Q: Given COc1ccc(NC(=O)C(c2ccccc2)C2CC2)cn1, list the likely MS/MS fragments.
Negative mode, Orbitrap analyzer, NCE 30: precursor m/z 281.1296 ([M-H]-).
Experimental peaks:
108.0324	19	C5H4N2O-
123.0557	13	C6H7N2O-
131.0860	100	C10H11-
135.0194	58	C6H3N2O2-
281.1288	34	C17H17N2O2-
